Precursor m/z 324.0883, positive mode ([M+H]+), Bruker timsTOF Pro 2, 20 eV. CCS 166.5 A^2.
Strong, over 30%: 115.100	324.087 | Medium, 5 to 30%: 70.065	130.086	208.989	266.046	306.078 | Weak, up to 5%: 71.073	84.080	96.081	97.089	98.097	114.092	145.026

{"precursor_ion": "C13H17F3NO3S+", "formula": "C13H16F3NO3S", "smiles": "CC1CN(S(=O)(=O)c2ccc(C(F)(F)F)cc2)CC(C)O1"}
